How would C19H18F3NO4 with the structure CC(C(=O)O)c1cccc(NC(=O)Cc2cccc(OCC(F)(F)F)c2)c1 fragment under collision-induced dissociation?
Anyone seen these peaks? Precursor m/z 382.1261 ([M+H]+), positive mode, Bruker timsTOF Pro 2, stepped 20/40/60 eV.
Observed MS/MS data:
over 30%: 120.0813, 189.0529, 336.1216
5 to 30%: 103.0546
up to 5%: 77.0394, 91.0547, 118.0655, 382.1269
CCS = 187.9
